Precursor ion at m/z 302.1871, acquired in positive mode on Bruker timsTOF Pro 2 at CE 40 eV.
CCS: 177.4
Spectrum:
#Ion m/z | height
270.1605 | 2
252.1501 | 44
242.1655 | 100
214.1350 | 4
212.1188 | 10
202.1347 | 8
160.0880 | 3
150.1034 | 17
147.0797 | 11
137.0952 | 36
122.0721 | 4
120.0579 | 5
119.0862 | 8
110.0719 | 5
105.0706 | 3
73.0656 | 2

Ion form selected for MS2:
[M+H]+
Give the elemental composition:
C17H23N3O2
SMILES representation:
COC(C)(C)C(=O)Nc1cc(CCc2ccccc2C)n[nH]1
